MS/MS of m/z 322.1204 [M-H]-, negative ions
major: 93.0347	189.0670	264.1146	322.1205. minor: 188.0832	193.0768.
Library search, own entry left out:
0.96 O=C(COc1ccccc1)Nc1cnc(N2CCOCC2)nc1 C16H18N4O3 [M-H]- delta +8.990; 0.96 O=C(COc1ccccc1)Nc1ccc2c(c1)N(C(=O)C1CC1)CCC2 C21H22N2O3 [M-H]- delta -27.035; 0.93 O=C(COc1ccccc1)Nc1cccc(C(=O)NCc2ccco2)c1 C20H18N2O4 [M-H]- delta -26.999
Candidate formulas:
C12H22ClF4NO2 (+0.5 ppm), C18H17N3O3 (+2.1 ppm), C13H23F2N3S2 (-7.6 ppm), C15H21N3O3S (-8.3 ppm); 43 CHNOPSFCl formulas within 10 ppm
Top-ranked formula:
C18H17N3O3
Q: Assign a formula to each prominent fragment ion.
264.1146 C16H14N3O-, 93.0347 C6H5O-
Which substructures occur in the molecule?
amide; benzene ring
Structure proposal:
O(CC(=O)Nc1cccc(-c2nnc(CC)o2)c1)c1ccccc1
Which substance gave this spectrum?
N-[3-(5-ethyl-1,3,4-oxadiazol-2-yl)phenyl]-2-phenoxyacetamide
MS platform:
Bruker timsTOF Pro 2
Collision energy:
20 eV
CCS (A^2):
185.3
